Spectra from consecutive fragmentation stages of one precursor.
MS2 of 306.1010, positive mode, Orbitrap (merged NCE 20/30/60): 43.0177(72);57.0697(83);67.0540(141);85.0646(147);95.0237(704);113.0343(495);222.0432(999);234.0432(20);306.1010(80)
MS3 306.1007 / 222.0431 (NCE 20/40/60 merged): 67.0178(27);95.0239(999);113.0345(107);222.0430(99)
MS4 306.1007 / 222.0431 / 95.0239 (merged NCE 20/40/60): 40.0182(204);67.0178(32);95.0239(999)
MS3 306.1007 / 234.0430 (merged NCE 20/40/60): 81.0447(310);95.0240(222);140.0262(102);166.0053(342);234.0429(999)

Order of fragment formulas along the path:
C15H17ClN3O2+, minus C5H8O gives C10H9ClN3O+, minus C6H6ClN gives C4H3N2O+
C15H17ClN3O2+, minus C4H8O gives C11H9ClN3O+
ADDUCT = [M+H]+
FORMULA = C15H16ClN3O2
SMILES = O=C(Nc1cccc(Cl)c1)c1ccnn1C1CCOCC1
